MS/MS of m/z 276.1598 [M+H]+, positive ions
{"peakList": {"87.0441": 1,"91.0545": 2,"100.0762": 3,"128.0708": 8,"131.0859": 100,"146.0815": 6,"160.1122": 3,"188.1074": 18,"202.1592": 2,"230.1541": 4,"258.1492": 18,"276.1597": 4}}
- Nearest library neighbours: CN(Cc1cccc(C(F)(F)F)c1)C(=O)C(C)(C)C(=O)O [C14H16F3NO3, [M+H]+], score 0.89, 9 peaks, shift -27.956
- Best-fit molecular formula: C16H21NO3
- Fragment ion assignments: 258.1492 C16H20NO2+, 188.1074 C12H14NO+, 131.0859 C10H11+
- Neutral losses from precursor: H2O (water) to 258.1492
- What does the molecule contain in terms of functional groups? carboxylic acid, amide, benzene ring
- Can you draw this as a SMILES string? CC(C)(C(=O)O)C(=O)N(C)CC1CCc2ccccc21
- Name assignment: 2-{[(2,3-dihydro-1H-inden-1-yl)methyl](methyl)carbamoyl}-2,2-dimethylacetic acid
- Instrument: Bruker timsTOF Pro 2
- Collision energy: 20 eV
- Collision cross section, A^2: 161.5
